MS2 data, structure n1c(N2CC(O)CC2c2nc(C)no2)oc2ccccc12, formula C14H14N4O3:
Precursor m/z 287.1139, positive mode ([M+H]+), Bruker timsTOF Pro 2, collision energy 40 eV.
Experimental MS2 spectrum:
#1 mz=134.061 I=3
#2 mz=135.056 I=2 assignment=C7H7N2O+
#3 mz=147.056 I=22 assignment=C8H7N2O+
#4 mz=157.077 I=3 assignment=C10H9N2+
#5 mz=159.056 I=10 assignment=C9H7N2O+
#6 mz=175.087 I=20 assignment=C10H11N2O+
#7 mz=185.072 I=100 assignment=C11H9N2O+
#8 mz=203.082 I=44 assignment=C11H11N2O2+
